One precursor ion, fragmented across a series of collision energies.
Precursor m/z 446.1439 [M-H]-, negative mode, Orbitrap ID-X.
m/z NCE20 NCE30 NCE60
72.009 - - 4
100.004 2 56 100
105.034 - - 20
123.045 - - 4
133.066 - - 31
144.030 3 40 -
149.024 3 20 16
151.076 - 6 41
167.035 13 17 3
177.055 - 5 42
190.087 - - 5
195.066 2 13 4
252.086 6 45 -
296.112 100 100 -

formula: C22H25NO9
class: Phenylpropanoids and polyketides > Depsides and depsidones
smiles: Cc1cc(OC(=O)c2c(C)c(C)c(O)c(C)c2O)cc(O)c1C(=O)NC(C(=O)O)C(C)O
name: 2-[[4-(2,4-dihydroxy-3,5,6-trimethylbenzoyl)oxy-2-hydroxy-6-methylbenzoyl]amino]-3-hydroxybutanoic acid
